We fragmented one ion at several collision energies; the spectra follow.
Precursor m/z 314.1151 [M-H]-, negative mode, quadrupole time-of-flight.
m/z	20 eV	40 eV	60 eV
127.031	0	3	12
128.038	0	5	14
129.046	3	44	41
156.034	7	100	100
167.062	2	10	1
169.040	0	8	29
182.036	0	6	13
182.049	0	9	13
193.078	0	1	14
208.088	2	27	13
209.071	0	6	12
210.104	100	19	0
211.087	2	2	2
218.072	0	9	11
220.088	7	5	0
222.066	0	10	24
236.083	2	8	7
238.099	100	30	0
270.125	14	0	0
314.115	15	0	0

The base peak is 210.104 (C13H12N3-) when the collision energy is low and 156.034 (C9H4N2O-) when it is high.
{"fragments": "270.125 C15H16N3O2-, 238.099 C14H12N3O-, 210.104 C13H12N3-, 208.088 C13H10N3-, 182.049 C11H6N2O-, 182.036 C10H4N3O-, 169.040 C10H5N2O-, 156.034 C9H4N2O-", "formula": "C16H17N3O4", "smiles": "COCC1(C(=O)O)CCCN1C(=O)c1cccc2nccnc12", "name": "2-(methoxymethyl)-1-(quinoxaline-5-carbonyl)pyrrolidine-2-carboxylic acid"}
